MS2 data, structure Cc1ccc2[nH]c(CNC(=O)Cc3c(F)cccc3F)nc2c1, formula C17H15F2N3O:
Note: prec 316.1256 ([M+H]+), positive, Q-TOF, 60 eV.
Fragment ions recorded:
# INTENSE
118.0657, 127.0359 [C7H5F2+], 145.0768
# MODERATE
91.0544 [C7H7+], 116.0501, 117.0569, 144.0687 [C9H8N2+]
# FAINT
101.0200
CCS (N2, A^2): 174.4
